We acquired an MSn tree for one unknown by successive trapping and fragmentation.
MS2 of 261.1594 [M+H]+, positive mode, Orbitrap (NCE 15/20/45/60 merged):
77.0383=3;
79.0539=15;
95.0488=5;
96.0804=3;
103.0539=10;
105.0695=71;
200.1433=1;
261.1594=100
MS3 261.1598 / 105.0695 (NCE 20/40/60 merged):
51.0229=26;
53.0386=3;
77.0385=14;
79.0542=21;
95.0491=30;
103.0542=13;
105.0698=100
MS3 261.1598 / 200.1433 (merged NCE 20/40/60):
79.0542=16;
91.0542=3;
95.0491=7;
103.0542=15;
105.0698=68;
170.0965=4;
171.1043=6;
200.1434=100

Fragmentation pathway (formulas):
C15H21N2O2+, minus C7H12N2O2 gives C8H9+
C15H21N2O2+, minus CH3NO2 gives C14H18N+
Q: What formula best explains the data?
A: C15H20N2O2
Q: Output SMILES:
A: O=C1NCC2(CCN(CCc3ccccc3)CC2)O1
Q: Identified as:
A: fenspiride
